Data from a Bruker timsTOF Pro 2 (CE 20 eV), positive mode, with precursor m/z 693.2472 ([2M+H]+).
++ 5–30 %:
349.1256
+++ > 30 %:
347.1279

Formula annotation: C17H19ClN4O2.
